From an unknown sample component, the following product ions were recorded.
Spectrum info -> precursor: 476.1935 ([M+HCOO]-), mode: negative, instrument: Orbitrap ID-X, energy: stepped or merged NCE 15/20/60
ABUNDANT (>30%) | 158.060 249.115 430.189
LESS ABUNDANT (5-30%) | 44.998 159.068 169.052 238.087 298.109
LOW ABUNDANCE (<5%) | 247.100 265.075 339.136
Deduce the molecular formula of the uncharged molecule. C24H25N5O3. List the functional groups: amide, methoxy, benzene ring, pyrimidine. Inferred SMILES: COCCNC(=O)Cc1c(C)n(Cc2ccccc2)c2nc(-c3ccccc3)nn2c1=O. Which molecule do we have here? 2-{4-BENZYL-5-METHYL-7-OXO-2-PHENYL-4H,7H-[1,2,4]TRIAZOLO[1,5-A]PYRIMIDIN-6-YL}-N-(2-METHOXYETHYL)ACETAMIDE.
